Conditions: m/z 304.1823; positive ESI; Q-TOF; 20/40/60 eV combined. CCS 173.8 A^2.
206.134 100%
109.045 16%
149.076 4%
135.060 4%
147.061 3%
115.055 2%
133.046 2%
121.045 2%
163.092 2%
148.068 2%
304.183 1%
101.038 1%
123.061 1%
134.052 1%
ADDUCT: [M+H]+
NEUTRAL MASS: 303.1747
FORMULA: C17H22FN3O
FRAGMENTS: 206.134 C13H17FN+; 149.076 C10H10F+; 135.060 C9H8F+; 109.045 C7H6F+
NAME: 1-[(5-ethyl-1,3,4-oxadiazol-2-yl)methyl]-4-(4-fluorophenyl)azepane
SMILES: CCc1nnc(CN2CCCC(c3ccc(F)cc3)CC2)o1
